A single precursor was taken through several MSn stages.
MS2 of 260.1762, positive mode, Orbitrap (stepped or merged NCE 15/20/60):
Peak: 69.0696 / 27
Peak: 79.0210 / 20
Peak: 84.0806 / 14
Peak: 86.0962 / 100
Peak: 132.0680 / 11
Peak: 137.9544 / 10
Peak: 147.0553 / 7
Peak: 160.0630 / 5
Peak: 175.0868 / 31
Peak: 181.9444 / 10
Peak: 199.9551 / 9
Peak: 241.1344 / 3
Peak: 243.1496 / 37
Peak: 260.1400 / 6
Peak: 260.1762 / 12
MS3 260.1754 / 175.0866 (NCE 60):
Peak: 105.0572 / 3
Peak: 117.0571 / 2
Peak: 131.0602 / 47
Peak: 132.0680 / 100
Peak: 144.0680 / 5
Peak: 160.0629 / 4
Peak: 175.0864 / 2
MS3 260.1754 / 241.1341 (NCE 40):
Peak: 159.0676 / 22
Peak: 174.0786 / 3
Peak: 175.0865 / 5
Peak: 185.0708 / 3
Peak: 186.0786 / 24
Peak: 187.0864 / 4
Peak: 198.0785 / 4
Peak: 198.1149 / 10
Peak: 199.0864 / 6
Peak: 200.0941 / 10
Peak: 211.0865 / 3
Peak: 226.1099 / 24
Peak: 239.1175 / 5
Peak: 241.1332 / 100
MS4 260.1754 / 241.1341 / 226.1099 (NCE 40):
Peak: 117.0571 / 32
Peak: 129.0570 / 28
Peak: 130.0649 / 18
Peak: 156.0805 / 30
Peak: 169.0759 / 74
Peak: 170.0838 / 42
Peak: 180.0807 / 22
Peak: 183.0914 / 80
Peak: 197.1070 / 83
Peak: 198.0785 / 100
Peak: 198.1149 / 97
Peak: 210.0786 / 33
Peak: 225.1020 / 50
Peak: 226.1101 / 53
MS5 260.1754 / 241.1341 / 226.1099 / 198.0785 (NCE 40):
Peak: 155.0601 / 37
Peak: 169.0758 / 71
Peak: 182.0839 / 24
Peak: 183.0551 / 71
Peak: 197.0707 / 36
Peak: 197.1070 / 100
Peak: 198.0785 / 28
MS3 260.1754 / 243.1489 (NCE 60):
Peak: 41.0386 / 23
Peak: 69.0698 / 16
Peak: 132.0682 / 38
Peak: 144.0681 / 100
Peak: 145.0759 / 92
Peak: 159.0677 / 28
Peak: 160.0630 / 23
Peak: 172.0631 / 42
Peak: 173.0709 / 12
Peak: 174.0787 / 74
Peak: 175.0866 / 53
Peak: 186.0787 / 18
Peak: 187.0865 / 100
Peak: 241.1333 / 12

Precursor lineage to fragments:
C15H22N3O+, minus C5H11N gives C10H11N2O+
C15H22N3O+, minus H5N gives C15H17N2O+, minus CH3 gives C14H14N2O+, minus C2H4 gives C12H10N2O+
C15H22N3O+, minus H3N gives C15H19N2O+
Adduct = [M+H]+
Formula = C15H21N3O
Class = Quinolines and derivatives / Aminoquinolines and derivatives
Name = Primaquine
Smiles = COc1cc(NC(C)CCCN)c2ncccc2c1
